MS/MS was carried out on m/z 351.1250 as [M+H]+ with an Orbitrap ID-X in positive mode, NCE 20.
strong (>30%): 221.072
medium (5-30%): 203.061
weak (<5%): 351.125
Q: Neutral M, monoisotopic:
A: 350.1179
Q: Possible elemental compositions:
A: C19H15FN4O2 (-0.5 ppm), C11H25ClFN2O5P (+1.0 ppm), C14H18F4N4S (-3.2 ppm), C14H15F5N4O (+3.2 ppm); 47 CHNOPSFCl formulas within 5 ppm
Q: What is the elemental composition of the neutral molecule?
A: C19H15FN4O2
Q: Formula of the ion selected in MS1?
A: C19H16FN4O2+
Q: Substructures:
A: amide, lactam, benzene ring, pyrazole, aryl fluoride
Q: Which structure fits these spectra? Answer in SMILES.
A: Cc1cc(C(=O)Nc2ccc3c(c2)C(=O)NC3)nn1-c1ccc(F)cc1
